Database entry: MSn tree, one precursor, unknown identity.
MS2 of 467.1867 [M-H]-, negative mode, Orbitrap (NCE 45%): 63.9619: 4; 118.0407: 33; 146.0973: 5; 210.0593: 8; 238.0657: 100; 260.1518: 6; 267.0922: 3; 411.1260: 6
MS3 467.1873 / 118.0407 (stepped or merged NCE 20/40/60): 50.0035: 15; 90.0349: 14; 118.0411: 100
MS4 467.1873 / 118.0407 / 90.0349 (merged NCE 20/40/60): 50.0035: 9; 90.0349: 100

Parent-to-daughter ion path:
C23H27N6O3S-, minus C17H23N3O3S gives C6H4N3-, minus N2 gives C6H4N-
FORMULA: C23H28N6O3S
SMILES: CCC(C)n1nnc2cc(S(=O)(=O)N(C)CC(=O)NCCc3c[nH]c4ccccc34)ccc21
